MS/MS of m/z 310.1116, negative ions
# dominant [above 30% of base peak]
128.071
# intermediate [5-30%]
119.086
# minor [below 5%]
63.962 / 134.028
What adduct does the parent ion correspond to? [M-H]-. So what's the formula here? C15H21NO4S. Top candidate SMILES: C1CC1CN(CC(=O)O)S(=O)(=O)Cc1c(C)cccc1C. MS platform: Bruker timsTOF Pro 2. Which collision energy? 40 eV. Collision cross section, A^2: 183.3.
